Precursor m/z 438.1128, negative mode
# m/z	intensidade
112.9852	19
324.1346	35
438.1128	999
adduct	[M-H]-
formula	C22H21N3O5S
precursor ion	C22H20N3O5S-
smiles	C(CC)N1C(=O)c2cc(S(=O)(=O)Nc3ccccc3OC)ccc2Oc2cccnc21
instrument	Orbitrap ID-X
collision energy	NCE 20%
